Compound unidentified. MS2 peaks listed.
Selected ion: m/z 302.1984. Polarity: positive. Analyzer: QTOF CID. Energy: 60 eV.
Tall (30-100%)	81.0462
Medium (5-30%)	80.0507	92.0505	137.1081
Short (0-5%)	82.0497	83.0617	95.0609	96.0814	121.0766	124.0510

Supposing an [M+H]+ ion, M works out to 302.1984 - 1.0073 = 301.1911 Da.
Searched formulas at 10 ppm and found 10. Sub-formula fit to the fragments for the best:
C13H24FN5O2 -0.9 ppm, 98%
C14H28N3O2P -2.6 ppm, 98%
C16H23N5O +2.9 ppm, 98%
C10H25F2N5O3 -4.7 ppm, 84%
C13H27N5OS -8.3 ppm, 98%
Equal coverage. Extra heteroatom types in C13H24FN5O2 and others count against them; C16H23N5O stands (+2.9 ppm, RDBE 8).
So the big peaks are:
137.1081 C8H13N2+, loss of C8H11N3O
124.0510 C5H6N3O+, loss of C11H18N2
92.0505 C6H6N+, loss of C10H18N4O
83.0617 C4H7N2+, loss of C12H17N3O
81.0462 C4H5N2+, loss of C12H19N3O
80.0507 C5H6N+, loss of C11H18N4O
Suggested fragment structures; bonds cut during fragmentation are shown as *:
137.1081 *Cc1nccn1CC(C)C
124.0510 *C(=O)NCc1nccn1*
92.0505 *Cc1ccncc1
80.0507 *c1ccncc1
Annotation: n1ccn(CC(C)C)c1CNC(=O)N(C)Cc1ccncc1, C16H23N5O
